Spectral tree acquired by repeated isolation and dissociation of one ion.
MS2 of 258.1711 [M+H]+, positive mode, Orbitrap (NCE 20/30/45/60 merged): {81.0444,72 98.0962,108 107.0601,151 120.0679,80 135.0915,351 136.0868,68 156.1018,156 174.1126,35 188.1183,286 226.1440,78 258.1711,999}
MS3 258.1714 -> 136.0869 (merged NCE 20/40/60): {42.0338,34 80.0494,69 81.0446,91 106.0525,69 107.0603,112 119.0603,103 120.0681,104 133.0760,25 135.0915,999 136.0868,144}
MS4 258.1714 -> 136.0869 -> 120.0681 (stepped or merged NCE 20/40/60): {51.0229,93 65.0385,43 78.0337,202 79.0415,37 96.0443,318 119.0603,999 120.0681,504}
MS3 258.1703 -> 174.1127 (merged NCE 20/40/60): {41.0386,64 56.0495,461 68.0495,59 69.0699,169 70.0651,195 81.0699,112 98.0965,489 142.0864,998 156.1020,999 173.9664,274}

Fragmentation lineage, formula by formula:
C14H20N5+ -(C7H10N2)-> C7H10N3+ -(H2N)-> C7H8N2+
1. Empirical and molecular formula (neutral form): C14H19N5
2. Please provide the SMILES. Cc1cnc(C)c(N2CCC(c3ncc[nH]3)CC2)n1
